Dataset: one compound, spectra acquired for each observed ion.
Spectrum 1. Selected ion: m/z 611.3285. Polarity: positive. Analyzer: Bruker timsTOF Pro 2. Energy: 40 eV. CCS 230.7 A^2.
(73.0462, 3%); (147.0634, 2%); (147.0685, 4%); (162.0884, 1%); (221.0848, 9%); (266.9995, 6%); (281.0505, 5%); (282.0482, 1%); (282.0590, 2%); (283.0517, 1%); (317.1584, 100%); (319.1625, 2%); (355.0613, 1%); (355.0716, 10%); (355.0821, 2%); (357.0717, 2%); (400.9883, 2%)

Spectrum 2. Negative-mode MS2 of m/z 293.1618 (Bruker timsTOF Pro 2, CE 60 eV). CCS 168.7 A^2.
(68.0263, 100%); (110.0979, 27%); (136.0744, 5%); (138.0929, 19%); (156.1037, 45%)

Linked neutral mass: 294.1696 from 611.3285 as [2M+Na]+, 294.1691 from 293.1618 as [M-H]-
{"formula": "C14H22N4O3", "fragments": "from the [2M+Na]+ precursor, 317.1584 C14H22N4NaO3+", "smiles": "C(CC(=O)N1CCCCC1CCC(=O)O)Cn1cncn1"}
